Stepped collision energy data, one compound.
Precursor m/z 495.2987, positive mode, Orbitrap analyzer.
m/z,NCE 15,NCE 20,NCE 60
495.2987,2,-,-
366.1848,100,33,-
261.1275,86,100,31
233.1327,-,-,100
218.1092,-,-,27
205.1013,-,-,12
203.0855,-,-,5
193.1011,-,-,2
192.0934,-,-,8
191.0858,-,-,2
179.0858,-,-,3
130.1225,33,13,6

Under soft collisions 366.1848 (C26H24NO+) leads; under hard collisions 233.1327 (C18H17+) leads.
1. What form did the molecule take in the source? [M]+
2. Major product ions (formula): 366.1848 C26H24NO+, 261.1275 C19H17O+, 233.1327 C18H17+, 218.1092 C17H14+, 205.1013 C16H13+, 130.1225 C7H16NO+
3. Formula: C33H39N2O2+
4. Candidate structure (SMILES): Cc1ccc(-c2ccc3c(c2)C=C(C(=O)Nc2ccc(C[N+](C)(C)C4CCOCC4)cc2)CCC3)cc1
